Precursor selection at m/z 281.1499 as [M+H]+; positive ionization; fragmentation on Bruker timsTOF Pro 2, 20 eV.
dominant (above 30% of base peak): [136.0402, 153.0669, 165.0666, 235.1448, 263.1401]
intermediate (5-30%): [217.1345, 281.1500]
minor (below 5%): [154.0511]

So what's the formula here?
C14H20N2O4
SMILES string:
O=C(O)C(CC)(CC)CNC(=O)c1cccn(C)c1=O
